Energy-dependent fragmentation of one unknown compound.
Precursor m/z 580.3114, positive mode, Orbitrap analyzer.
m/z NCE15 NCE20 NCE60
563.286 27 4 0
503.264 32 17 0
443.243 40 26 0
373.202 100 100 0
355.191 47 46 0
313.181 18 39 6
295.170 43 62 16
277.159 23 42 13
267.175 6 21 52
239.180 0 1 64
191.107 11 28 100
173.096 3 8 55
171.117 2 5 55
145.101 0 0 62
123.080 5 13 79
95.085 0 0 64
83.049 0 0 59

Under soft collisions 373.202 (C22H29O5+) leads; under hard collisions 191.107 (C12H15O2+) leads.
ADDUCT: [M+NH4]+
FRAGMENTS: 563.286 C30H43O10+, 503.264 C28H39O8+, 443.243 C26H35O6+, 373.202 C22H29O5+, 355.191 C22H27O4+, 191.107 C12H15O2+, 173.096 C12H13O+, 145.101 C11H13+
FORMULA: C30H42O10
CLASS: Prenol lipids / Diterpenoids
SMILES: CCCC(=O)OC1C(C)CC2(OC(C)=O)C(=O)C3(C)C4CC(C)(C)C(OC(C)=O)C4C(=O)C3(C)C(OC(C)=O)C12
